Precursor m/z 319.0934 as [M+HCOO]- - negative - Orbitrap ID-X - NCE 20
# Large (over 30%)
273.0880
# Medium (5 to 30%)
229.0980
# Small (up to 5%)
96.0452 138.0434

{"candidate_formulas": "C14H14N2O4 (-0.6 ppm), C14H20ClFS (-2.3 ppm), C9H17F3N2O2S (-4.0 ppm); 15 CHNOPSFCl formulas within 5 ppm", "formula": "C14H14N2O4", "fragments": "273.0880 C14H13N2O4-; 229.0980 C13H13N2O2-; 96.0452 C5H6NO-", "smiles": "Cc1noc(C)c1C(=O)NCc1cccc(C(=O)O)c1"}
